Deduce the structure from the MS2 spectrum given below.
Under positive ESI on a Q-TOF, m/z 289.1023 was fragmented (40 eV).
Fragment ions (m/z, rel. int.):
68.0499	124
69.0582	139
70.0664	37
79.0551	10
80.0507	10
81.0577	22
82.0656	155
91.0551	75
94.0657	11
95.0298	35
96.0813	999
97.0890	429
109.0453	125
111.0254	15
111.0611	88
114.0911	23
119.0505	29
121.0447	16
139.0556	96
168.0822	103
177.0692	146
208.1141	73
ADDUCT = [M+H]+
NEUTRAL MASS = 288.0944
FRAGMENTS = 177.0692 C6H13N2O2S+; 97.0890 C6H11N+; 96.0813 C6H10N+; 82.0656 C5H8N+; 69.0582 C4H7N+
FORMULA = C12H17FN2O3S
GROUPS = tertiary amine, sulfonamide, benzene ring, pyrrolidine, aryl fluoride
NAME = 1-[2-(4-fluorophenoxy)ethyl]pyrrolidine-3-sulfonamide
SMILES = O(CCN1CCC(S(N)(=O)=O)C1)c1ccc(F)cc1
